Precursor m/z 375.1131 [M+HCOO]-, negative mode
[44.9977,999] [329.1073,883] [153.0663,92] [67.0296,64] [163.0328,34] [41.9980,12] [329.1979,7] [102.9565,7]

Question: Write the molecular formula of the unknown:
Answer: C16H18N4O2S
Question: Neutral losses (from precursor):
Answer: CH2O2 (formic acid from the adduct) to 329.1073
Question: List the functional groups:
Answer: amide, thiophene, pyrazole
Question: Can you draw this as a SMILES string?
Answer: Cc1noc(C)c1CC(=O)NCC(c1cccs1)n1cccn1
Question: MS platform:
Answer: Orbitrap ID-X
Question: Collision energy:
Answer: NCE 20%
